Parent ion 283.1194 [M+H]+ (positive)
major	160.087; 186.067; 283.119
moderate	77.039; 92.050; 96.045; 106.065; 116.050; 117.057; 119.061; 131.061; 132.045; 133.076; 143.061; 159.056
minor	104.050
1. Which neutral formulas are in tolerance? C15H14N4O2 (+1.6 ppm), C7H15F5N4O2 (+2.2 ppm), C14H19ClN2O2 (-4.9 ppm), C7H19ClN8S (-7.3 ppm); 26 CHNOPSFCl formulas within 10 ppm
2. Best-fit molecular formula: C15H14N4O2
3. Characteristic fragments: 77.039 = phenyl
4. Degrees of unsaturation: 11
5. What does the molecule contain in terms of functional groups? amide; benzene ring; pyrazole
6. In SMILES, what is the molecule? Cc1cc(CC(=O)Nc2ccnn2-c2ccccc2)no1
7. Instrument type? Bruker timsTOF Pro 2
8. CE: stepped 20/40/60 eV
9. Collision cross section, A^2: 161.1
